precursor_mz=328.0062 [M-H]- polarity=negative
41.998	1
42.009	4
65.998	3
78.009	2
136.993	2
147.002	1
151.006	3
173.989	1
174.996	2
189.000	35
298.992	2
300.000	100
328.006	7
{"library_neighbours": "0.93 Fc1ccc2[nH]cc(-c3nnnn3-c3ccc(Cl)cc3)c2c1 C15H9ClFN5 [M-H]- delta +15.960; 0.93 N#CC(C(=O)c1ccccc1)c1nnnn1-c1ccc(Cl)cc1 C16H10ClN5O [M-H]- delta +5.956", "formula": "C14H8ClN5OS", "precursor_ion": "C14H7ClN5OS-", "smiles": "Clc1ccc(-n2nnnc2-c2cnoc2-c2cccs2)cc1", "name": "1-(4-chlorophenyl)-5-[5-(2-thienyl)-4-isoxazolyl]-1H-tetraazole", "instrument": "Orbitrap ID-X", "collision_energy": "NCE 20/30/60 merged"}
